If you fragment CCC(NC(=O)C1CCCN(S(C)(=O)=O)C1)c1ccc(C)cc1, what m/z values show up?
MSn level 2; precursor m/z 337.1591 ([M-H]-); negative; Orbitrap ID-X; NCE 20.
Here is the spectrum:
78.9858 / 120, 93.9969 / 76, 230.1553 / 443, 259.1819 / 724, 337.1598 / 999
